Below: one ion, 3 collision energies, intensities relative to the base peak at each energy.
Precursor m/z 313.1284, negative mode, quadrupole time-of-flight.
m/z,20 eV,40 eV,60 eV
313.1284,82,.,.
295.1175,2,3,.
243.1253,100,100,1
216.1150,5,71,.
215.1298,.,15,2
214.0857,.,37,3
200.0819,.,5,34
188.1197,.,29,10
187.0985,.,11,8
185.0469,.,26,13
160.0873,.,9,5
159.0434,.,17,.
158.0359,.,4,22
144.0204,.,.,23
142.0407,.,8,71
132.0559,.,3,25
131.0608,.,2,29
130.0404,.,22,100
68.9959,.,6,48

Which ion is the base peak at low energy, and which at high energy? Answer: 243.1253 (C13H15N4O-) and 130.0404 (C7H4N3-), respectively.
adduct	[M-H]-
fragments	243.1253 C13H15N4O-, 216.1150 C12H14N3O-, 215.1298 C12H15N4-, 200.0819 C11H10N3O-, 188.1197 C11H14N3-, 187.0985 C10H11N4-, 142.0407 C8H4N3-, 132.0559 C7H6N3-
formula	C14H17F3N4O
smiles	C(C)c1c(CC)nnc(N2CCC(O)(C(F)(F)F)C2)c1C#N
